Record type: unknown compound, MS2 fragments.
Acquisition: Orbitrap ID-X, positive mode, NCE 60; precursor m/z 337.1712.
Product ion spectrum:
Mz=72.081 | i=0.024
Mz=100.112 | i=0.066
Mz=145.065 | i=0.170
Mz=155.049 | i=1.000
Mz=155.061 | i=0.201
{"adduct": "[M+H]+", "precursor_ion": "C21H22FN2O+", "formula": "C21H21FN2O", "rdbe": "12", "smiles": "CN(C)C(CNC(=O)c1ccc2ccccc2c1)c1ccc(F)cc1"}
